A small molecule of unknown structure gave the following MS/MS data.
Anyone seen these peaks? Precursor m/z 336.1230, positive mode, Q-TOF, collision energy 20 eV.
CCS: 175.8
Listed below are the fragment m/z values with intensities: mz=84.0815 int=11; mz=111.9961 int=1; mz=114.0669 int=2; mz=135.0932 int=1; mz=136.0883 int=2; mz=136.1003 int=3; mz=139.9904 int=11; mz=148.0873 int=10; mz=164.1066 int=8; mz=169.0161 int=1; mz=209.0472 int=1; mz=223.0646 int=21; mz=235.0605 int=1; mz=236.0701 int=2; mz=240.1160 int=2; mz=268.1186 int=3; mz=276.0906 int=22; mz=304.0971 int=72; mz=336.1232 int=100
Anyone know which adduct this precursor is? [M+H]+. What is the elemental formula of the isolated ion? C15H19ClN5O2+. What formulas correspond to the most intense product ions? 304.0971 C14H15ClN5O+, 223.0646 C11H12ClN2O+, 148.0873 C8H10N3+, 139.9904 C6H3ClNO+, 84.0815 C5H10N+. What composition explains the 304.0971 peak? C14H15ClN5O+. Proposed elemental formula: C15H18ClN5O2. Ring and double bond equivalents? 9. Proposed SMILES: COCc1n[nH]c(C2CCCCN2C(=O)c2ccncc2Cl)n1.
